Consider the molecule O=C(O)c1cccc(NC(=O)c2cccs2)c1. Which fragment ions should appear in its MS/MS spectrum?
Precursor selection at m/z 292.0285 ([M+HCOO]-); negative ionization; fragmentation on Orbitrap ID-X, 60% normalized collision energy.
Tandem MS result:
m [5–30 %]: 126.0014 [C5H4NOS-] 92.0501 [C6H6N-] 118.0294 [C7H4NO-]. s [> 30 %]: 82.9956 [C4H3S-] 41.9981 [CNO-].
